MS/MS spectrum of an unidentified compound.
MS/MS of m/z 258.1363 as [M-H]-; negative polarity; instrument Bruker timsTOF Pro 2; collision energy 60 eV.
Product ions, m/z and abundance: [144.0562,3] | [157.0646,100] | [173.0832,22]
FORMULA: C13H17N5O
SMILES: CCCNC(=O)NCc1nc(-c2ccccc2)n[nH]1
